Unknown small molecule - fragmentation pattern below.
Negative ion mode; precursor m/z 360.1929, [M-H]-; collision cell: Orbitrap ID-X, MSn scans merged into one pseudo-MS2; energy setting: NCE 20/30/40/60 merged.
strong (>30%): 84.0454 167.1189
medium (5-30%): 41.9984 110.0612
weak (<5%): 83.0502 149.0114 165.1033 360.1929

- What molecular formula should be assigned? C19H27N3O4
- Putative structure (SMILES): CCOc1cc(NC(=O)N2CCC(NC(=O)C3CC3)CC2)ccc1OC
